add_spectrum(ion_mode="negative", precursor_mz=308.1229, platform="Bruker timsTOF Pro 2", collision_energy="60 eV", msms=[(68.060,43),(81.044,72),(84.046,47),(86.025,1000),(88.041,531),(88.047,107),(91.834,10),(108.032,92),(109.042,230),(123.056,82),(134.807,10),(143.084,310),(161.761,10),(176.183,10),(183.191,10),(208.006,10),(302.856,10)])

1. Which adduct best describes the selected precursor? [M-H]-
2. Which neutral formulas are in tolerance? C12H18F3N3O3 (+0.5 ppm), C10H20F5N3S (+1.2 ppm), C10H15N9O3 (+1.3 ppm), C7H19ClF3N7O (+3.3 ppm), C20H17F2N (-8.8 ppm); 32 CHNOPSFCl formulas within 10 ppm
3. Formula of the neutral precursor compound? C12H18F3N3O3
4. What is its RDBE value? 4
5. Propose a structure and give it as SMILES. O=C(NC)C1CN(C(=O)NCC2(C(F)(F)F)CC2)CCO1
